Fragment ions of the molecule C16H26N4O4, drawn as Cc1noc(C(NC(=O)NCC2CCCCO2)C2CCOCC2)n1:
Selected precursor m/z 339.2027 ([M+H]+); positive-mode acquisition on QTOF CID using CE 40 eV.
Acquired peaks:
79.055:81[C6H7+] 81.071:95[C6H9+] 96.082:51[C6H10N+] 97.066:981[C6H9O+] 99.081:23[C6H11O+] 114.092:999[C6H12NO+] 116.108:164[C6H14NO+] 151.087:30[C8H11N2O+]
Ion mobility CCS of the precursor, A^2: 182.7
